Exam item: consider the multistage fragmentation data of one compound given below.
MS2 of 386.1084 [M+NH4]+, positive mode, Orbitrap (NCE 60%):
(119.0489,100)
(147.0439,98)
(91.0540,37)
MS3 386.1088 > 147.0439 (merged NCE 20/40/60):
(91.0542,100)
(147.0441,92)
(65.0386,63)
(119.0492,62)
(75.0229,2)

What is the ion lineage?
C16H20NO10+ -(C7H13NO8)-> C9H7O2+
Q: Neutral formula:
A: C16H16O10
Q: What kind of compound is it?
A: Cinnamic acids and derivatives / Hydroxycinnamic acids and derivatives
Q: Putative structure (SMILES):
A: COC(=O)C(O)(CC(=O)O)C(OC(=O)C=Cc1ccc(O)cc1)C(=O)O
